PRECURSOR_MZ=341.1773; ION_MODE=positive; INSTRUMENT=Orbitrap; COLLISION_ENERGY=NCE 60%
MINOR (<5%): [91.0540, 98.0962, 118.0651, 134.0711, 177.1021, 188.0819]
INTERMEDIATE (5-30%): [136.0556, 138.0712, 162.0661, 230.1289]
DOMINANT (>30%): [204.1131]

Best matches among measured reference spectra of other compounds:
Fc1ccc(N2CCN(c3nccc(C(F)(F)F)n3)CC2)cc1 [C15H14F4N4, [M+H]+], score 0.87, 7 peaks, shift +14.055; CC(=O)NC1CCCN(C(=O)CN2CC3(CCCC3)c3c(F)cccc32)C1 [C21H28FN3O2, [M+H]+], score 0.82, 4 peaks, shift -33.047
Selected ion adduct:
[M+H]+
Enter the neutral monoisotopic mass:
340.1699
Formula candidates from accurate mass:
C19H21FN4O (+0.2 ppm), C15H26F2O6 (+0.8 ppm), C14H21F5N4 (+4.1 ppm), C11H28N6O2S2 (-4.4 ppm), C17H26FN2O2P (-4.6 ppm); 22 CHNOPSFCl formulas within 5 ppm
Proposed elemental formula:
C19H21FN4O
Proposed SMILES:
CC1CC(=O)c2cnc(N3CCN(c4ccc(F)cc4)CC3)nc2C1
